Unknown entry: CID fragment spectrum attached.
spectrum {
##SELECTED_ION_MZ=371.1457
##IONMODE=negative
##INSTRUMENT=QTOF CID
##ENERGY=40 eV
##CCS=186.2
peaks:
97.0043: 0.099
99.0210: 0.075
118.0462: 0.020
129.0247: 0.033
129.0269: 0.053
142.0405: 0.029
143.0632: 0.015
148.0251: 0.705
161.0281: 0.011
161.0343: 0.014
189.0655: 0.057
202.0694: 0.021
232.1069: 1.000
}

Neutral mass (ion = [M-H]-): 371.1457 + 1.0073 = 372.1530 Da.
93 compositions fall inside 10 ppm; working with C15H19F3N6O2 (+2.2 ppm; RDBE 8).
Taking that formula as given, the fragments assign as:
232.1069 C10H13F3N3-, loss of C5H5N3O2
189.0655 C8H8F3N2-, loss of C7H10N4O2
129.0269 C5H3F2N2-, loss of C10H15FN4O2
Parts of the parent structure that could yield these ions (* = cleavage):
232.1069 *N(C)CC1CCc2nc(C(F)(F)F)cn2C1
189.0655 *C1CCc2nc(C(F)(F)F)cn2C1
Conclusion: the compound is Cc1noc(CNC(=O)N(C)CC2CCc3nc(C(F)(F)F)cn3C2)n1, formula C15H19F3N6O2.
